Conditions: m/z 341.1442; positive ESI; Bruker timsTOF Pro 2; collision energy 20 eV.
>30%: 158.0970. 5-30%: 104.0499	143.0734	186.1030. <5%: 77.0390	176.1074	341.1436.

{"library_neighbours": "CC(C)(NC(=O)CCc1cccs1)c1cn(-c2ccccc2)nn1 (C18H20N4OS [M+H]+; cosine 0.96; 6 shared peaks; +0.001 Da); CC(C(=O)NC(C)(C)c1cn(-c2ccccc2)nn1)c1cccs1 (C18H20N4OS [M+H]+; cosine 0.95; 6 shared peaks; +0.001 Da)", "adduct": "[M+H]+", "neutral_mass": "340.1358", "formula": "C18H20N4OS", "fragments": "186.1030 C11H12N3+", "groups": "amide; benzene ring; thiophene", "smiles": "CC(C)(NC(=O)CCc1ccsc1)c1cn(-c2ccccc2)nn1"}
